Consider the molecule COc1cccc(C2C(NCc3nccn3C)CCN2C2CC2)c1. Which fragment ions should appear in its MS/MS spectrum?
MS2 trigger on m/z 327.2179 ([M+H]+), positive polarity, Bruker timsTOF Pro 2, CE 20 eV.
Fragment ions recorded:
strong (>30%): 327.2182 216.1388
medium (5-30%): 270.1598 232.1568 231.1492 215.1179 203.1194 95.0612
